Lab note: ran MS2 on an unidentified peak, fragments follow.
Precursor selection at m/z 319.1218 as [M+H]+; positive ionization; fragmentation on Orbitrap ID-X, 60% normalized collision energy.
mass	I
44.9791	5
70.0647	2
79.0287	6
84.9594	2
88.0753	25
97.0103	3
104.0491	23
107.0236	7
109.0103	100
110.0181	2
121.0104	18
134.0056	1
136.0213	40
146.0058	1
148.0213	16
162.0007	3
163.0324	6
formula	C15H18N4O2S
smiles	Cc1nc(C#N)c(NCC(c2cccs2)N2CCOCC2)o1
